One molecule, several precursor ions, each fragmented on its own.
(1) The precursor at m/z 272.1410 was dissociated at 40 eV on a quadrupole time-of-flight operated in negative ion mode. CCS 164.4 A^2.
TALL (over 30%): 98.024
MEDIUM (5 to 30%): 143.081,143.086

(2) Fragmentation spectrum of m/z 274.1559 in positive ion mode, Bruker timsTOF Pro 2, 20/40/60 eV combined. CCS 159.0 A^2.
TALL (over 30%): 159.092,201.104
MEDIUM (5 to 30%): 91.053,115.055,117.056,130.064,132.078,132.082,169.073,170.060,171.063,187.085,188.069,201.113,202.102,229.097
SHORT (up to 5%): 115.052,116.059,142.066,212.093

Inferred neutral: 273.1483 from 272.1410 as [M-H]-, 273.1486 from 274.1559 as [M+H]+
Predicted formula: C15H19N3O2. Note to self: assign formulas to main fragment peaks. from the [M-H]- precursor, 143.081 C6H11N2O2-; 98.024 C4H4NO2-. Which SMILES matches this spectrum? CC(=O)NC(Cc1c[nH]c2ccccc12)C(=O)N(C)C.
